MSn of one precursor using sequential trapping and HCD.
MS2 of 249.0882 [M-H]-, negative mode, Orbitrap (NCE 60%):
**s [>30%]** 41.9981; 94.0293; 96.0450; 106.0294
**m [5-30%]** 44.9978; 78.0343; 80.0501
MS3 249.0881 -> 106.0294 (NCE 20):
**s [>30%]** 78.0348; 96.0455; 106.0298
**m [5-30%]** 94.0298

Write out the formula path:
C12H13N2O4- -(C6H9NO3)-> C6H4NO-
Formula	C12H14N2O4
Smiles	COc1ncccc1C(=O)N1CCC(C(=O)O)C1
